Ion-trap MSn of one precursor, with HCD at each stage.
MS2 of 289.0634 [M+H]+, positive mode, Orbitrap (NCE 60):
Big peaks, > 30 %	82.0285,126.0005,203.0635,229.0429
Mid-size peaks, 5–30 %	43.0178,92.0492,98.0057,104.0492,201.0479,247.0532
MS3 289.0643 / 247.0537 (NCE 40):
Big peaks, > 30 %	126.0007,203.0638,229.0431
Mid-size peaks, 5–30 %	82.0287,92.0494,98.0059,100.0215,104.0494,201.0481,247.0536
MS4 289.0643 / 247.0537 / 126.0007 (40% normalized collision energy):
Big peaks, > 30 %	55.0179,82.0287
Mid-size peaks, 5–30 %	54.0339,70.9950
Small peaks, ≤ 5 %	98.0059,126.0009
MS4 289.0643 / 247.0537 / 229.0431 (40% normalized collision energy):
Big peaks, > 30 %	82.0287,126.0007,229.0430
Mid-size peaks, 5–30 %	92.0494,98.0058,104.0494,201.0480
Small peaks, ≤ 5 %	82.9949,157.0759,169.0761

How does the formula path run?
C14H13N2O3S+, minus C2H2O gives C12H11N2O2S+, minus C7H7NO gives C5H4NOS+
C14H13N2O3S+, minus C2H2O gives C12H11N2O2S+, minus H2O gives C12H9N2OS+
Q: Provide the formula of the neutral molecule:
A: C14H12N2O3S
Q: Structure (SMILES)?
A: CC(=O)N(c1ccccc1)c1nc(C=CC(=O)O)cs1
